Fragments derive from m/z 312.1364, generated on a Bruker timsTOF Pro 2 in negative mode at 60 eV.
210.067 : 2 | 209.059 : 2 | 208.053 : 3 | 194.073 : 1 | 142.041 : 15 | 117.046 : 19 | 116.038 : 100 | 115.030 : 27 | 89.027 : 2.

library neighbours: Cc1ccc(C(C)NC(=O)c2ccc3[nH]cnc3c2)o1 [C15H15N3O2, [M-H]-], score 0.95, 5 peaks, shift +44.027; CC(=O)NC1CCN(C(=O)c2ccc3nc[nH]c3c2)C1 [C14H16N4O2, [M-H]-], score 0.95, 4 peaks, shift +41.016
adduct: [M-H]-
neutral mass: 313.1426
formula: C17H19N3O3
groups: amide; methoxy; benzene ring; furan; imidazole
smiles: CCc1ccc(C(COC)NC(=O)c2ccc3[nH]cnc3c2)o1
